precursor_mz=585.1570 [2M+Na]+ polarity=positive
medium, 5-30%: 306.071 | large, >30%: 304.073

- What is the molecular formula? C12H15N3O3S
- MS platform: Bruker timsTOF Pro 2
- Which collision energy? 20 eV
- CCS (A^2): 226.0
